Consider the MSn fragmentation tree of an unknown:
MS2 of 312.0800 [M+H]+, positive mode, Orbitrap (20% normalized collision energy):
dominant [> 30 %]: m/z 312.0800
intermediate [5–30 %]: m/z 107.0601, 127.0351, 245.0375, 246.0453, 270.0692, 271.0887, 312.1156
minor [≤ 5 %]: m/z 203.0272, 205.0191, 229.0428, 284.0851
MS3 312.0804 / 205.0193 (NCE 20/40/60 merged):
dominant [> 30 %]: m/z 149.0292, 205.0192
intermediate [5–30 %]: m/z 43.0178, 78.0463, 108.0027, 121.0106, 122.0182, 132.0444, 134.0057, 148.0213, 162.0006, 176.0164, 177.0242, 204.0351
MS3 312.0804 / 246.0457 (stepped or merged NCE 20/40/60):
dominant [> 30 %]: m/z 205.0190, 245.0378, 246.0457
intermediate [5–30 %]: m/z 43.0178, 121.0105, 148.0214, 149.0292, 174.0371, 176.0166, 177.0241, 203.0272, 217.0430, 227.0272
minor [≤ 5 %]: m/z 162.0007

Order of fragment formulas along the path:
C16H14N3O2S+, minus C4H4N gives C12H10N2O2S+
- Best-fit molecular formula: C16H13N3O2S
- What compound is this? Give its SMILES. Cc1ccc(-c2csc3nc(C)n(-n4cccc4)c(=O)c23)o1
- Any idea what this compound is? 2-methyl-5-(5-methyl-2-furanyl)-3-(1-pyrrolyl)-4-thieno[2,3-d]pyrimidinone
